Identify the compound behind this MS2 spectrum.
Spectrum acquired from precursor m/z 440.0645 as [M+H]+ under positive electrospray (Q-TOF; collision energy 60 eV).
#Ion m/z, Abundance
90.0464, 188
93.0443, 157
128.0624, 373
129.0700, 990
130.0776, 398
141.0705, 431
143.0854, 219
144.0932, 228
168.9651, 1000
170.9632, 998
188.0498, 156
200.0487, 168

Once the [M+H]+ adduct is accounted for, M = 440.0645 - 1.0073 = 439.0572 Da.
The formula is C18H22BrN3O3S (+1.6 ppm, RDBE 9).
Key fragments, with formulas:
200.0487 C7H10N3O2S+, loss of C11H13BrO
168.9651 C7H6Br+, loss of C11H17N3O3S
144.0932 C11H12+, loss of C7H11BrN3O3S
143.0854 C11H11+, loss of C7H12BrN3O3S
141.0705 C11H9+, loss of C7H14BrN3O3S
130.0776 C10H10+, loss of C8H13BrN3O3S
129.0700 C10H9+, loss of C8H14BrN3O3S
These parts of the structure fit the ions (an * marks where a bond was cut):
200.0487 *CNc1ccc(S(=O)(=O)NC)cn1
The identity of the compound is CNS(=O)(=O)c1ccc(NCC2(c3cccc(Br)c3)CCOCC2)nc1, formula C18H22BrN3O3S.
